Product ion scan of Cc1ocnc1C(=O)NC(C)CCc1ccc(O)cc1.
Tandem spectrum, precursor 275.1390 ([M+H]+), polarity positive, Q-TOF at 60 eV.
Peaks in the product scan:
77.0396	37
79.0548	7
107.0498	100
110.0244	26
Collision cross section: 157.8
